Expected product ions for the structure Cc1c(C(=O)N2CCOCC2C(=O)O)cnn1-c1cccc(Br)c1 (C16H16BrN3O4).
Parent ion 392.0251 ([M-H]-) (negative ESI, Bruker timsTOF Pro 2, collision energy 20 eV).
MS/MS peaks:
strong (>30%): 234.9885 278.9772 392.0241
medium (5-30%): 155.0604 169.9605 318.0263 348.0359
